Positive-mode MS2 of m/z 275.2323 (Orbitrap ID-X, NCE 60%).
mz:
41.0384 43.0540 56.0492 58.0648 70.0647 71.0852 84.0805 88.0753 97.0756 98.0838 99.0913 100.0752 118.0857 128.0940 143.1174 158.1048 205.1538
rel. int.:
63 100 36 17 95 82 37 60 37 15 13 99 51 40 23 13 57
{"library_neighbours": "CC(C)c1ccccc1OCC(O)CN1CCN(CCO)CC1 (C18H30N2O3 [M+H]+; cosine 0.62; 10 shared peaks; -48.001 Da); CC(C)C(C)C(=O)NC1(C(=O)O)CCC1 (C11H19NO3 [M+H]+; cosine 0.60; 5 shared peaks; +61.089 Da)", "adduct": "[M+H]+", "candidate_formulas": "C14H30N2O3 (-2.3 ppm)", "formula": "C14H30N2O3", "fragments": "100.0752 C5H10NO+, 71.0852 C5H11+, 70.0647 C4H8N+, 43.0540 C3H7+, 41.0384 C3H5+", "rdbe": "1", "smiles": "CCC(C)(C)OCC(O)CN1CCN(CCO)CC1"}
